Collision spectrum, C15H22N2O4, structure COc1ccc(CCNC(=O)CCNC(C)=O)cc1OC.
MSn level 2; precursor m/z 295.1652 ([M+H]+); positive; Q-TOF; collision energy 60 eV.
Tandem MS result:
above 30% of base peak | 77.039 79.055 91.055 103.055 105.071 107.050 119.050 121.065 134.073 135.045 150.068 165.092
